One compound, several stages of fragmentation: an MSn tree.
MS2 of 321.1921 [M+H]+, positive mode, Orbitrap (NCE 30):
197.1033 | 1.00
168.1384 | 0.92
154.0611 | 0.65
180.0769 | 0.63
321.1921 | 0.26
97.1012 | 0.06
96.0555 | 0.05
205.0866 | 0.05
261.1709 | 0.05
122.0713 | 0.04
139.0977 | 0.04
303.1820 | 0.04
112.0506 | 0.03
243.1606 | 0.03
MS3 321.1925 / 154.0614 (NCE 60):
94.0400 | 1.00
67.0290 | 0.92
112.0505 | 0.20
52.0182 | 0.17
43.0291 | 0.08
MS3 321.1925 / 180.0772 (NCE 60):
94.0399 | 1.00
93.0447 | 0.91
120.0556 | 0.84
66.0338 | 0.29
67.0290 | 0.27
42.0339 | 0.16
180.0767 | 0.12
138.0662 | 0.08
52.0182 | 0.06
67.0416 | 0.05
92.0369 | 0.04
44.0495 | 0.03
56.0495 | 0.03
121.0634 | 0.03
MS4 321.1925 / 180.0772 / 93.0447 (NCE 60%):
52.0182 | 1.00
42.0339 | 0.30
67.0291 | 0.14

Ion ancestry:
C16H25N4O3+, minus C10H17NO gives C6H8N3O2+
C16H25N4O3+, minus C8H15NO gives C8H10N3O2+, minus C3H5NO2 gives C5H5N2+
{"formula": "C16H24N4O3", "smiles": "COC(=O)c1nccc(NCCNC(=O)CC2CCCCC2)n1"}
